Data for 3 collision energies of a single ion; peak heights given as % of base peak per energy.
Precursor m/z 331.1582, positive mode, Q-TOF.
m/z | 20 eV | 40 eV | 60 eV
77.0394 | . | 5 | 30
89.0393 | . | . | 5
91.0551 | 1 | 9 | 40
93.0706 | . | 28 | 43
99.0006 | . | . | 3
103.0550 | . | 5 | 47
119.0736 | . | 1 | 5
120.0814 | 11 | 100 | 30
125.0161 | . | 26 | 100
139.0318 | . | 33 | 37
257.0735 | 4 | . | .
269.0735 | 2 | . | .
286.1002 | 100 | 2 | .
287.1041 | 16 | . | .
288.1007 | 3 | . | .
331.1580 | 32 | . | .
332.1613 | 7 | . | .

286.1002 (C17H17ClNO+) dominates at low energy and 125.0161 (C7H6Cl+) at high energy.
Adduct: [M+H]+
Formula: C19H23ClN2O
Smiles: CN(C)Cc1ccc(CNC(=O)CCc2ccc(Cl)cc2)cc1
